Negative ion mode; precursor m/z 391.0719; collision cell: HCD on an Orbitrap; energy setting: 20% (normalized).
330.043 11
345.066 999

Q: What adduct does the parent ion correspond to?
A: [M+HCOO]-
Q: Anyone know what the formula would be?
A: C15H14N4O4S
Q: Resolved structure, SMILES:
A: Cc1noc2ncc(NC(=O)c3cccc(NS(C)(=O)=O)c3)cc12
